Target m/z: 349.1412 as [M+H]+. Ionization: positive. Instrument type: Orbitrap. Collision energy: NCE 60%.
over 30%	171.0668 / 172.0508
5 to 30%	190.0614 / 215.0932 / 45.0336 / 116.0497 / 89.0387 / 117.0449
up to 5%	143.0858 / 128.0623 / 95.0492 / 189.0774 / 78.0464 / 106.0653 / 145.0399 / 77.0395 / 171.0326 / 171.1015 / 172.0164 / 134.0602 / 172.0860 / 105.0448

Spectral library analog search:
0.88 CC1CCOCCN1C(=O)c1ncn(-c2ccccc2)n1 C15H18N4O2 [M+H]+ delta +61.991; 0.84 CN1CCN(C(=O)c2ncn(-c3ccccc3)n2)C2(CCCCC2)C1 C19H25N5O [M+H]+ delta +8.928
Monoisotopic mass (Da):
348.1335
Write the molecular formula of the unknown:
C18H16N6O2
Fragment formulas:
215.0932 C11H11N4O+; 172.0508 C9H6N3O+; 171.0668 C9H7N4+
Tentative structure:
O=C(NCCn1cc(-c2ccco2)cn1)c1cnn(-c2ccccc2)n1
